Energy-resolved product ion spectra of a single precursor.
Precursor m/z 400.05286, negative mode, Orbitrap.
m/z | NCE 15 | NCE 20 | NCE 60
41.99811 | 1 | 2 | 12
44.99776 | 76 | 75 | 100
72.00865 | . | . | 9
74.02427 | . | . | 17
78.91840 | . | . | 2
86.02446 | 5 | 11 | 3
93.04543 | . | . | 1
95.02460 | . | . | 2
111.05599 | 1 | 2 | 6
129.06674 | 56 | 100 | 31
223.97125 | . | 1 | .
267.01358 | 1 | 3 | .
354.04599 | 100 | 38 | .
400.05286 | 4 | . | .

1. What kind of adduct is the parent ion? [M+HCOO]-
2. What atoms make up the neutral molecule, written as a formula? C14H18BrN3O3
3. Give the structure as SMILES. c1cc(Br)ccc1C(C)NC(=O)N1CCOC(C(N)=O)C1
4. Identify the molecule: N4-[(1R)-1-(4-bromophenyl)ethyl]morpholine-2,4-dicarboxamide
